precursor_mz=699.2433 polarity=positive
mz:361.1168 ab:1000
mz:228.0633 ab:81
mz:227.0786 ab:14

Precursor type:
[2M+Na]+
Monoisotopic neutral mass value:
338.1267
Determine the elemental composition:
C19H18N2O4
What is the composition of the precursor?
C38H36N4NaO8+
Best-matching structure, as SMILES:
CC(=O)N1c2ccccc2CC1C(=O)NC(C(=O)O)c1ccccc1
Instrument:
Bruker timsTOF Pro 2
Which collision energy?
40 eV
CCS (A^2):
262.6
